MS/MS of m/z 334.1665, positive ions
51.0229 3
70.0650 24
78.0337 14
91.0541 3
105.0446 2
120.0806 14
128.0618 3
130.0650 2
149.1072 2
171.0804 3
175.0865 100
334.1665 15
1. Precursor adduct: [M+H]+
2. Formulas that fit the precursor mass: C11H21ClFN9 (-0.1 ppm), C19H19N5O (+0.8 ppm), C17H24N3O2P (-4.2 ppm); 19 CHNOPSFCl formulas within 5 ppm
3. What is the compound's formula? C19H19N5O
4. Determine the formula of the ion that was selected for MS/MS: C19H20N5O+
5. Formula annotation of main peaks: 175.0865 C10H11N2O+, 78.0337 C5H4N+, 70.0650 C4H8N+, 51.0229 C4H3+
6. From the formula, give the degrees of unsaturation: 13
7. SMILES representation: C1CCCN1c1ccc(C(=O)Nc2cccc(-c3ccn[nH]3)c2)cn1
8. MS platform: Orbitrap ID-X, MSn scans merged into one pseudo-MS2
9. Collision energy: stepped or merged NCE 20/40/45/60
